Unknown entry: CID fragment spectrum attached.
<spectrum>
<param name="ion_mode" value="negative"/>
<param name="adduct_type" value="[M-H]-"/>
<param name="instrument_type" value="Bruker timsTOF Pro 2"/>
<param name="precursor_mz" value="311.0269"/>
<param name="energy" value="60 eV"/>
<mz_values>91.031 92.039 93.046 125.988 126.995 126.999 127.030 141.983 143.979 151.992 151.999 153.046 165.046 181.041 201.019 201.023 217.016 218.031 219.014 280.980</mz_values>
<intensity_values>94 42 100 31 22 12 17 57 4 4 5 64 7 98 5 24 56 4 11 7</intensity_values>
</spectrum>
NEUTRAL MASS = 312.0335
PRECURSOR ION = C13H12ClN2O3S-
FRAGMENTS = 126.995 C6H4ClO-, 125.988 C6H3ClO-, 93.046 C5H5N2-, 92.039 C5H4N2-, 91.031 C5H3N2-
FORMULA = C13H13ClN2O3S
RDBE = 8
GROUPS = sulfonamide; benzene ring; pyridine; aryl chloride
SMILES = CCOc1ccc(Cl)cc1S(=O)(=O)Nc1cccnc1
NAME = 5-chloro-2-ethoxy-N-(pyridin-3-yl)benzene-1-sulfonamide
